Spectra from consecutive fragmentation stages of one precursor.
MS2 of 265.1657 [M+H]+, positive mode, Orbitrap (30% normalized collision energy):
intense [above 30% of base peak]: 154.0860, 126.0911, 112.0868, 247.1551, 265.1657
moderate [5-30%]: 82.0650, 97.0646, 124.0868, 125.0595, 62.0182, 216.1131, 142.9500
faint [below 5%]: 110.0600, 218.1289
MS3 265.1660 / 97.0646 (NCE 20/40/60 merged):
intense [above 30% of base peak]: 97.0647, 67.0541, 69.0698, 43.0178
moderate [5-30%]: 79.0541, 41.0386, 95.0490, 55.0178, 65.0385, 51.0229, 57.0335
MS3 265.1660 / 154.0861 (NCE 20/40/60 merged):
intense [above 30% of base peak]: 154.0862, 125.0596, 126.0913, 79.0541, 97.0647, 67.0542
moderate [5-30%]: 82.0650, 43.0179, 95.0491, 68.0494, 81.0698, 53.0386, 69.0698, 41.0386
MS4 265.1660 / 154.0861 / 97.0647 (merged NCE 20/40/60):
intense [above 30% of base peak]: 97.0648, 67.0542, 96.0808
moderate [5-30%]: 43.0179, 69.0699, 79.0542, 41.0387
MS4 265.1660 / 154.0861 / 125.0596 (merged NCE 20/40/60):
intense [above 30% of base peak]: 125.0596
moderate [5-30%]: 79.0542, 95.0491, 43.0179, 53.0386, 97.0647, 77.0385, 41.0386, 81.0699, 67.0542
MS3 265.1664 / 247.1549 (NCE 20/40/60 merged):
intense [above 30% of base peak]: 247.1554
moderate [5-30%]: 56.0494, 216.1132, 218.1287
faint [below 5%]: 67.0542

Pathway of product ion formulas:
C13H21N4O2+, minus C7H12N4O gives C6H9O+
C13H21N4O2+, minus C5H9N3 gives C8H12NO2+, minus C2H3NO gives C6H9O+
C13H21N4O2+, minus C5H9N3 gives C8H12NO2+, minus CH3N gives C7H9O2+
C13H21N4O2+, minus H2O gives C13H19N4O+
{"formula": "C13H20N4O2", "smiles": "Cc1c(NC(=O)C23CNCC2CCOC3)cnn1C"}
